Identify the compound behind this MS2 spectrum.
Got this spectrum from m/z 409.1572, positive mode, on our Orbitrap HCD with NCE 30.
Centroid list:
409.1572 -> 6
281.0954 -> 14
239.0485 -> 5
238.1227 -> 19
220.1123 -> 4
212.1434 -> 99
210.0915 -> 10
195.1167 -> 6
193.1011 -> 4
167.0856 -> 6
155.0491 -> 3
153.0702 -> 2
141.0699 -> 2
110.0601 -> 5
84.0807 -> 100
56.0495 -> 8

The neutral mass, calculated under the [M+H]+ assumption, is 409.1572 - 1.0073 = 408.1499 Da.
5 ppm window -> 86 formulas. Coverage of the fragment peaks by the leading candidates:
C17H25N6O2PS +0.5 ppm, 100%
C16H21FN8O2S +1.7 ppm, 100%
C23H24N2O3S -2.1 ppm, 100%
C14H26FN6O3PS -2.3 ppm, 99%
Parsimony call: C23H24N2O3S (-2.1 ppm, RDBE 13) beats C17H25N6O2PS, which covers the fragments equally but needs more heteroatom kinds.
Diagnostic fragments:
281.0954 C13H17N2O3S+, loss of C10H8
238.1227 C16H16NO+, loss of C7H9NO2S
212.1434 C15H18N+, loss of C8H7NO3S
210.0915 C14H12NO+, loss of C9H13NO2S
84.0807 C5H10N+, loss of C18H15NO3S; tetrahydropyridinium (piperidine type)
Cleavage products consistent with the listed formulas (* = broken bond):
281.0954 *C1CCN(C(=O)Nc2cccc(S(C)(=O)=O)c2)CC1
238.1227 *C(=O)N1CCC(c2cccc3ccccc23)CC1
212.1434 *N1CCC(c2cccc3ccccc23)CC1
84.0807 *C1CCN(*)CC1
Record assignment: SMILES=c1cccc2cccc(C3CCN(C(=O)Nc4cccc(S(C)(=O)=O)c4)CC3)c12; formula=C23H24N2O3S
